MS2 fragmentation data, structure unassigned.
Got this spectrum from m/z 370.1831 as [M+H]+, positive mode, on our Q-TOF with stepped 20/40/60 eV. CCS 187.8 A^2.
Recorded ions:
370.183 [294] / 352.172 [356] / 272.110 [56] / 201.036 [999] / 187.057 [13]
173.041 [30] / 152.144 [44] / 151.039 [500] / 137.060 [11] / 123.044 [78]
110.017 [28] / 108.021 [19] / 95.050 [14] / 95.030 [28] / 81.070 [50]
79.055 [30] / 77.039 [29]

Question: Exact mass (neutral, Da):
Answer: 369.1752
Question: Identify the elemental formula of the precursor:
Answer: C19H26F2NO4+
Question: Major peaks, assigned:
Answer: 352.172 C19H24F2NO3+; 272.110 C13H16F2NO3+; 201.036 C9H7F2O3+; 152.144 C10H18N+; 151.039 C8H7O3+; 123.044 C7H7O2+; 81.070 C6H9+; 79.055 C6H7+
Question: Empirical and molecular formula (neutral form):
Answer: C19H25F2NO4
Question: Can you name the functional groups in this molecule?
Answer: amide, methoxy, benzene ring, morpholine
Question: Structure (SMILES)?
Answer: COc1cc(C(=O)N2CC(C)(C)OC3(CCCC3)C2)ccc1OC(F)F
Question: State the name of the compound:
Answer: 9-[4-(difluoromethoxy)-3-methoxybenzoyl]-7,7-dimethyl-6-oxa-9-azaspiro[4.5]decane
